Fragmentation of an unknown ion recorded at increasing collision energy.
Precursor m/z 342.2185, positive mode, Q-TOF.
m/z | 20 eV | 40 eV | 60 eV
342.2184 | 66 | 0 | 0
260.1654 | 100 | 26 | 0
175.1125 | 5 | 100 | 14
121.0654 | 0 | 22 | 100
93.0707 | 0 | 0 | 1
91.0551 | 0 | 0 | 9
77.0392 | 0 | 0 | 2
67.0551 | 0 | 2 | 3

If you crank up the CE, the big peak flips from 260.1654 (C16H22NO2+) to 121.0654 (C8H9O+).
ADDUCT: [M+H]+
FRAGMENTS: 260.1654 C16H22NO2+; 175.1125 C12H15O+; 121.0654 C8H9O+
FORMULA: C20H27N3O2
NAME: 1-(3-methoxyphenyl)-N-[3-(2-methyl-1H-imidazol-1-yl)propyl]cyclopentane-1-carboxamide
SMILES: COc1cccc(C2(C(=O)NCCCn3ccnc3C)CCCC2)c1
